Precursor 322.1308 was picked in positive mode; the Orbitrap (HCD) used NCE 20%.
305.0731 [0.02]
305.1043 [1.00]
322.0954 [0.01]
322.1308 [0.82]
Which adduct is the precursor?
[M+H]+
Candidate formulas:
C14H16FN5O3 (-0.6 ppm), C13H24Cl2F3N (-0.8 ppm), C11H20ClF4N3O (+1.3 ppm), C17H15N5O2 (+3.0 ppm); 24 CHNOPSFCl formulas within 5 ppm
Molecular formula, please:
C17H15N5O2
Q: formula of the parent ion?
C17H16N5O2+
Write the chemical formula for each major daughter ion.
305.1043 C17H13N4O2+
Unsaturation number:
13
Class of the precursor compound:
Benzene and substituted derivatives / Benzoic acids and derivatives
What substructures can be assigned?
amide, phenol, aniline nitrogen, benzene ring, pyrimidine
Give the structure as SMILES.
NC(=O)c1ccccc1Nc1ccnc(Nc2cccc(O)c2)n1
